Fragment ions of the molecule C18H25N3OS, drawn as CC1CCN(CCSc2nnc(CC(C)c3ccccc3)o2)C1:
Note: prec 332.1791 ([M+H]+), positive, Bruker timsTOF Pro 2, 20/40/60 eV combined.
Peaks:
mz,intensity
95.0860,4
102.0013,15
112.1127,100
138.0918,9
187.0907,8
332.1803,23
